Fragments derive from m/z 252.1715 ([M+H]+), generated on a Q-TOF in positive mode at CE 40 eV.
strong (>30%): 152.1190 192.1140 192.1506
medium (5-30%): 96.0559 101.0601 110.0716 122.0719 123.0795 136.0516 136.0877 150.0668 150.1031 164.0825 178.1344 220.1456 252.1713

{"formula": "C13H21N3O2", "smiles": "COC1(c2nnc3n2CC(C)(C)CC3)CCOC1"}
